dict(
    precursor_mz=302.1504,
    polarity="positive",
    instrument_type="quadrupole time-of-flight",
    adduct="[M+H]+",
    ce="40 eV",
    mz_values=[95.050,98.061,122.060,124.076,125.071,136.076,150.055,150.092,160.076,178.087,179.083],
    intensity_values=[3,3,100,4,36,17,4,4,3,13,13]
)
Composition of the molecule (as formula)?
C16H19N3O3
Annotated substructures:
amide; methoxy; benzene ring; pyrimidine
Connectivity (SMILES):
C(=O)(CCn1cnc(C)c(C)c1=O)Nc1ccc(OC)cc1
